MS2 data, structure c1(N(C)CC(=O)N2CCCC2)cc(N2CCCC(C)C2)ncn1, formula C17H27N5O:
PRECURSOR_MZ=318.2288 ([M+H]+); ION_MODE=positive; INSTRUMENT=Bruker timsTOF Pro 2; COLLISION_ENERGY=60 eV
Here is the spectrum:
95.061  18 (C5H7N2+);
98.097  8 (C6H12N+);
110.072  6 (C5H8N3+);
122.071  8 (C6H8N3+);
123.067  6 (C5H7N4+);
125.108  9 (C7H13N2+);
135.068  17 (C6H7N4+);
137.082  14 (C6H9N4+);
149.082  20 (C7H9N4+);
149.107  17;
163.098  9 (C8H11N4+);
175.098  7 (C9H11N4+);
203.129  7 (C11H15N4+);
205.145  54 (C11H17N4+);
219.161  100 (C12H19N4+)
